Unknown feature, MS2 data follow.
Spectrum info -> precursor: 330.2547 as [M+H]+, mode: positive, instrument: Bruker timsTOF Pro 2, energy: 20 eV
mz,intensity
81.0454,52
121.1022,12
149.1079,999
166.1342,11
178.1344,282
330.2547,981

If [M+H]+ is correct, the neutral compound is 330.2547 - 1.0073 = 329.2474 Da.
Formula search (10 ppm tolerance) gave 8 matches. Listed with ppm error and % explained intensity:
C20H31N3O +2.2 ppm, 100%
C18H36NO2P -2.9 ppm, 100%
C13H28FN9 +6.8 ppm, 100%
C20H31N3O or C13H28FN9? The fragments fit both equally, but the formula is C20H31N3O (+2.2 ppm, RDBE 7).
Interpretation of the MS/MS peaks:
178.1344 C10H16N3+, loss of C10H16O
149.1079 C9H13N2+, loss of C11H19NO
81.0454 C4H5N2+, loss of C16H27NO
Fragment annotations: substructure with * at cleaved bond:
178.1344 *CN(*)Cc1ccn(C2CCCC2)n1
149.1079 *Cc1ccn(C2CCCC2)n1
81.0454 *Cc1ccn(*)n1
Formula C20H31N3O - structure c1cn(C2CCCC2)nc1CN1CC2(CCC2)C1C1CCOCC1.
Stereochemistry: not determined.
